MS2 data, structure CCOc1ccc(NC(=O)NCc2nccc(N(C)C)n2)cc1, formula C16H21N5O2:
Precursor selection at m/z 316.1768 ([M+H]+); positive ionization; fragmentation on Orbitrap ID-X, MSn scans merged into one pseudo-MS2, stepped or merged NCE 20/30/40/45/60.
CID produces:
153.1133(100) C7H13N4+,179.0927(47) C8H11N4O+,124.0868(25) C6H10N3+,70.0650(15),135.0440(14) C8H7O2+,136.0869(12) C7H10N3+,316.1767(8) C16H22N5O2+,93.0446(7) C5H5N2+,82.0650(7) C5H8N+,44.0495(6) C2H6N+,77.0384(6) C6H5+,92.0255(5) C6H4O+,95.0490(4) C6H7O+,66.0337(3),83.0603(3),67.0290(3),53.0385(3),51.0229(2),81.0446(2) C4H5N2+,97.0759(2)
